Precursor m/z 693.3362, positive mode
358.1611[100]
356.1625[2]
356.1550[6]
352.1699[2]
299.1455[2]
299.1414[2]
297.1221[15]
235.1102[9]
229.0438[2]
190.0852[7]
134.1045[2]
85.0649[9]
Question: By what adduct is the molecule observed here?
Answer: [2M+Na]+
Question: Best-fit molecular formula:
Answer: C18H25NO5
Question: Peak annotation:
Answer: 358.1611 C18H25NNaO5+, 235.1102 C15H16NaO+, 85.0649 C5H9O+
Question: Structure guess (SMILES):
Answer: COC1CCCCC1NC(=O)c1cc(C)c(OCC(=O)O)c(C)c1
Question: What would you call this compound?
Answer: 2-(4-{[(1S,2S)-2-methoxycyclohexyl]carbamoyl}-2,6-dimethylphenoxy)acetic acid
Question: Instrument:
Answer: Bruker timsTOF Pro 2
Question: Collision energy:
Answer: 60 eV
Question: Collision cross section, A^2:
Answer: 264.2
